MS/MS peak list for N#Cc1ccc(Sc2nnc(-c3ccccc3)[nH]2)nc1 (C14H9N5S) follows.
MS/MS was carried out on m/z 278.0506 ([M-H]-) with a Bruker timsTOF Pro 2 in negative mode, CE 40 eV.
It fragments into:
<pre>
89.015   4
115.029   4
116.024   8
117.046   2
135.001   100 = C6H3N2S-
143.036   83
147.014   67
175.010   3
175.020   16 = C8H5N3S-
218.072   5
246.079   48
278.048   3 = C14H8N5S-
</pre>
